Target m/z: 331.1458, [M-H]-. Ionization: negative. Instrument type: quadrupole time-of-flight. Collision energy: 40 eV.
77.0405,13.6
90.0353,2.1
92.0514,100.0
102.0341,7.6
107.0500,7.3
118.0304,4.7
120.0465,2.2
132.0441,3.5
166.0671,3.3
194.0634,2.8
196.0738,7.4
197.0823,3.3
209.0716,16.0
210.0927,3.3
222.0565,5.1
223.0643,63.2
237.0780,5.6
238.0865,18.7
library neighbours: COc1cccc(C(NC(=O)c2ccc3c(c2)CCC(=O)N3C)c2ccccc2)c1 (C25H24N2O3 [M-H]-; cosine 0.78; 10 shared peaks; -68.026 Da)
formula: C21H20N2O2
precursor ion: C21H19N2O2-
fragments: 238.0865 C15H12NO2-; 223.0643 C14H9NO2-; 209.0716 C13H9N2O-; 92.0514 C6H6N-; 77.0405 C6H5-
groups: amide, methoxy, aniline nitrogen, benzene ring
smiles: COc1cccc(CNc2ccccc2C(=O)Nc2ccccc2)c1
